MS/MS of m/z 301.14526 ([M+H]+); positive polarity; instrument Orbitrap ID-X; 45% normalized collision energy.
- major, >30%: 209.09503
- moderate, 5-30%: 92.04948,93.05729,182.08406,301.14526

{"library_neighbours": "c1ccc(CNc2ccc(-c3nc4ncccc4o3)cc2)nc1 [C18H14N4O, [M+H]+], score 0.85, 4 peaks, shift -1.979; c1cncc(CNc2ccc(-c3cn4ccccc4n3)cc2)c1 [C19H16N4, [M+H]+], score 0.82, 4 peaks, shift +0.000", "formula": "C19H16N4", "fragments": "209.09503 C13H11N3+, 182.08406 C12H10N2+, 93.05729 C6H7N+, 92.04948 C6H6N+", "rdbe": "14", "smiles": "c1cncc(CNc2cccc(-c3nc4ccccc4[nH]3)c2)c1"}
